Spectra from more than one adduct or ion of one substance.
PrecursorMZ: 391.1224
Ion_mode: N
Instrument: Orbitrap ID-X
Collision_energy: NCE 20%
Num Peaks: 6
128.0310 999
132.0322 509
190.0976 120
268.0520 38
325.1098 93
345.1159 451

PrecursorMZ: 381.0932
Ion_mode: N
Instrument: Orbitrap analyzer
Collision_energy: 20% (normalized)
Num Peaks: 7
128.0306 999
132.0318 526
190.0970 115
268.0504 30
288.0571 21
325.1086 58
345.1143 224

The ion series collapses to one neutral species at 346.1242 from 391.1224 as [M+HCOO]-; 346.1238 from 381.0932 as [M+Cl]-.
{"formula": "C17H16F2N4O2", "fragments": "from the [M+Cl]- precursor, 345.1143 C17H15F2N4O2-, 325.1086 C17H14FN4O2-, 190.0970 C10H12N3O-, 132.0318 C7H4N2O-, 128.0306 C6H4F2N-", "smiles": "CN(C)Cc1noc2ccc(NC(=O)Nc3c(F)cccc3F)cc12"}
